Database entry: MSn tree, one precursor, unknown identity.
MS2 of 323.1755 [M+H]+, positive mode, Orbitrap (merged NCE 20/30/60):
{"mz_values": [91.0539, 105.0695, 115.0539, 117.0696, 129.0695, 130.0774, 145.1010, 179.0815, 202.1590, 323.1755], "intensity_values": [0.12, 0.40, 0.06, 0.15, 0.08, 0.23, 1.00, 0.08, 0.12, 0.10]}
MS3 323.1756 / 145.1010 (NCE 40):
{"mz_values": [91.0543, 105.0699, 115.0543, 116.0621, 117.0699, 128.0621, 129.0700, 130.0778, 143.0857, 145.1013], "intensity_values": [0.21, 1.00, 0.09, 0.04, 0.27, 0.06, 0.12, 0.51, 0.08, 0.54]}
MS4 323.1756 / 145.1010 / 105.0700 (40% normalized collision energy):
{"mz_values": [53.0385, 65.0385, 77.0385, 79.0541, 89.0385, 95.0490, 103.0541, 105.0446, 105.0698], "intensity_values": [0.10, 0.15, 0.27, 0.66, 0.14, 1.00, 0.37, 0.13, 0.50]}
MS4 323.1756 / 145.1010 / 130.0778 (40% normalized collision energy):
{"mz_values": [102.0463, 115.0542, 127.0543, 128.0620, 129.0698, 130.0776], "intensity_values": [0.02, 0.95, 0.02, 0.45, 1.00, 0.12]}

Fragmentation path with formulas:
C20H23N2O2+, minus C9H10N2O2 gives C11H13+, minus C3H4 gives C8H9+
C20H23N2O2+, minus C9H10N2O2 gives C11H13+, minus CH3 gives C10H10+
What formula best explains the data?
C20H22N2O2
Identify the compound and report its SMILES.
Cc1ccccc1C1CC(N(C(=O)c2ncccc2O)C2CC2)C1
